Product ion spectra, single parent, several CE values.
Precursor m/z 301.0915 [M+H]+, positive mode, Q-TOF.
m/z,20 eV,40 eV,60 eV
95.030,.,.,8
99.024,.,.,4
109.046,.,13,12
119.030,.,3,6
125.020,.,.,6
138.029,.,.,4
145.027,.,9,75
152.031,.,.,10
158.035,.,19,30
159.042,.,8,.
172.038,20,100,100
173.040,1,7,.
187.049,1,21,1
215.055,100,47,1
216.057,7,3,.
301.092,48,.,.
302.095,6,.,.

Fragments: 215.055 C8H6F3N4+, 145.027 C7H4F3+
Formula: C12H11F3N4O2
Smiles: CCC(C(=O)O)n1nnc(-c2cccc(C(F)(F)F)c2)n1
